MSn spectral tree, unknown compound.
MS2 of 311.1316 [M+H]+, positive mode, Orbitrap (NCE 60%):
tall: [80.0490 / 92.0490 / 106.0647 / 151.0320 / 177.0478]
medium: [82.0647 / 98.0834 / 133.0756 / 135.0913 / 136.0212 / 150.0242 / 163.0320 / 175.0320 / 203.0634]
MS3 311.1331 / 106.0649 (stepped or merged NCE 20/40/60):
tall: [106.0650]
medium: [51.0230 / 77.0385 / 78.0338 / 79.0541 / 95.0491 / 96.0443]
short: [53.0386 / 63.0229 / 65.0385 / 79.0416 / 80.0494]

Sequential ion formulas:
C17H19N4S+, minus C10H11N3S gives C7H8N+
- Assigned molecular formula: C17H18N4S
- Top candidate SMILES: c1ccc2c(N3CCN(Cc4ccncc4)CC3)nsc2c1
- Compound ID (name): 3-{4-[(pyridin-4-yl)methyl]piperazin-1-yl}-1,2-benzothiazole
